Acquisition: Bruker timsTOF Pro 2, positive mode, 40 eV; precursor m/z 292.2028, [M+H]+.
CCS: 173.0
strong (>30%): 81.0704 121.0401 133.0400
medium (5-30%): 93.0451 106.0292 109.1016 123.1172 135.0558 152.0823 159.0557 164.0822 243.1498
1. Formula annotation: C16H25N3O2
2. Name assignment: 2-{[(1-hydroxy-3,3-dimethylcyclohexyl)methyl]amino}-N-methylpyridine-3-carboxamide
3. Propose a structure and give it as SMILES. CNC(=O)c1cccnc1NCC1(O)CCCC(C)(C)C1
